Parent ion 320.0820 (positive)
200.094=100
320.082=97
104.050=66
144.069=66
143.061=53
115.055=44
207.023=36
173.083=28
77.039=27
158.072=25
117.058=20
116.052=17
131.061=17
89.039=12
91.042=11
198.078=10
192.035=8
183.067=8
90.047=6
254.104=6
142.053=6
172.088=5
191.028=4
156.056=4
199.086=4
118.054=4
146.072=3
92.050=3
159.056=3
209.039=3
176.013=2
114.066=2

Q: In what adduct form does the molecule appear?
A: [M+H]+
Q: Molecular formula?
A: C13H13N5O3S
Q: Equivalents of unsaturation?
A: 10
Q: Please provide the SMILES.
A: CCc1nc(NS(=O)(=O)c2cnn(-c3ccccc3)c2)no1
Q: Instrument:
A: Bruker timsTOF Pro 2
Q: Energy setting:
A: stepped 20/40/60 eV
